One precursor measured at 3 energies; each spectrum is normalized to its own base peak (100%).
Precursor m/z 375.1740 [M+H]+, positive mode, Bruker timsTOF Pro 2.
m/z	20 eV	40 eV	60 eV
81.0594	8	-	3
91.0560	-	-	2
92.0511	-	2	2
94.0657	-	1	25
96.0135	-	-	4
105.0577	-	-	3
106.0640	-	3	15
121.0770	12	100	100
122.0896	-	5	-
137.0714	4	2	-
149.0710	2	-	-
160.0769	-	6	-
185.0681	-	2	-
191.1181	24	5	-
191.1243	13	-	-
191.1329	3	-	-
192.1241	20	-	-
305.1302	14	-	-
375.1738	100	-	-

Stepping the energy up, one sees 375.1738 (C20H27N2O3S+) lose its lead to 121.0770 (C7H9N2+).
Formula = C20H26N2O3S
Smiles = CCCC(=O)Nc1cccc(NS(=O)(=O)c2ccc(CCC)cc2)c1C
